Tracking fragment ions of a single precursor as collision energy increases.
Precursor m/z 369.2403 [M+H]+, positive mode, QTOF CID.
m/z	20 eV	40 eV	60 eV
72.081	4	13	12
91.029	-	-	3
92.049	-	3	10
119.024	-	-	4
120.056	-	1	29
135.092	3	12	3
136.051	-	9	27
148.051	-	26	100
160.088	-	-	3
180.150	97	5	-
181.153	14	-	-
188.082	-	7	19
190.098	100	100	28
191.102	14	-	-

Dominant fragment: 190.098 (C10H12N3O+) at low energy, 148.051 (C7H6N3O+) at high energy.
{"formula": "C20H28N6O", "smiles": "CN(C)CCN(Cc1cccnc1)C(=O)Nc1cccnc1N1CCCC1"}
